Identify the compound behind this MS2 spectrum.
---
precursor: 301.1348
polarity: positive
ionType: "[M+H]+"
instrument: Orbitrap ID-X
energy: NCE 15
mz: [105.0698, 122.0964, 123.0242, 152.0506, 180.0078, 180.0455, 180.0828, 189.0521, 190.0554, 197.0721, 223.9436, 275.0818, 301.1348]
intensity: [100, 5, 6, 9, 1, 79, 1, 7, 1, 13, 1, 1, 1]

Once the [M+H]+ adduct is accounted for, M = 301.1348 - 1.0073 = 300.1275 Da.
18 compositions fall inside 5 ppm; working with C17H17FN2O2 (+0.4 ppm; RDBE 10).
The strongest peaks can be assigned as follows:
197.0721 C9H10FN2O2+, loss of C8H8
180.0455 C9H7FNO2+, loss of C8H11N
152.0506 C8H7FNO+, loss of C9H11NO
123.0242 C7H4FO+, loss of C10H14N2O
122.0964 C8H12N+, loss of C9H6FNO2
105.0698 C8H9+, loss of C9H9FN2O2
Formula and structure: C17H17FN2O2; CC(NC(=O)CNC(=O)c1cccc(F)c1)c1ccccc1
